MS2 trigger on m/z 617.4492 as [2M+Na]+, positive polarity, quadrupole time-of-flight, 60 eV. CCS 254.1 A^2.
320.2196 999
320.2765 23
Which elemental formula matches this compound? C17H31NO3. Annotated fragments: 320.2196 C17H31NNaO3+. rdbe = 3.
